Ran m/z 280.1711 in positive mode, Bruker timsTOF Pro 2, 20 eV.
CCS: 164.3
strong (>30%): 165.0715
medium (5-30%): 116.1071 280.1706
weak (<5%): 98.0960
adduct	[M+H]+
formula	C16H22FNO2
fragments	165.0715 C10H10FO+; 116.1071 C6H14NO+; 98.0960 C6H12N+
rdbe	6
groups	alcohol, secondary amine, benzene ring, aryl fluoride
smiles	OC1CCCC1CNC1CCCOc2cc(F)ccc21
